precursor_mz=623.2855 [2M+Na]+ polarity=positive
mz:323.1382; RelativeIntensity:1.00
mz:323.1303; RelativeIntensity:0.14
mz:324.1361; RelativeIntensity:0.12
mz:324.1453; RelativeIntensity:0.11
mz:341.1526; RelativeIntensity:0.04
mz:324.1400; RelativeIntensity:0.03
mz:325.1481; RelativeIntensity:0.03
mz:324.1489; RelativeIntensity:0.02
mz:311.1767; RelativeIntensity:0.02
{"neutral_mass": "300.1474", "formula": "C17H20N2O3", "instrument": "Bruker timsTOF Pro 2", "collision_energy": "40 eV", "ccs": "255.2"}
